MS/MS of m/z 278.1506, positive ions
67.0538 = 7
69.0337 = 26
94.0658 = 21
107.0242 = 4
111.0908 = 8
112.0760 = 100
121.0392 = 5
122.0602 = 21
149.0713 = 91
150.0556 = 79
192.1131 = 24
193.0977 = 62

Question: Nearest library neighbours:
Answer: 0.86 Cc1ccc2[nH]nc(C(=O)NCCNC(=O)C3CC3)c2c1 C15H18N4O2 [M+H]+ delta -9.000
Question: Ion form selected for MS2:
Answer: [M+H]+
Question: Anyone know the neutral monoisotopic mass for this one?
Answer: 277.1426
Question: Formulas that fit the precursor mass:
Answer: C14H19N3O3 (+2.5 ppm), C9H20ClN7O (+5.5 ppm), C8H20N7O2P (+6.2 ppm), C9H19F4N3O2 (+7.2 ppm), C14H19F4N (-7.4 ppm); 12 CHNOPSFCl formulas within 10 ppm
Question: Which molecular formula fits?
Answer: C14H19N3O3
Question: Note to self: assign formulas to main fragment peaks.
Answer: 150.0556 C8H8NO2+; 149.0713 C8H9N2O+; 112.0760 C6H10NO+
Question: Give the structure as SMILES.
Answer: CC1(C)C(=O)NCCN1C(=O)c1coc(CC2CC2)n1
Question: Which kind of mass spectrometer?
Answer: Bruker timsTOF Pro 2
Question: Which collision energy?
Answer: 40 eV
Question: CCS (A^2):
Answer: 169.2
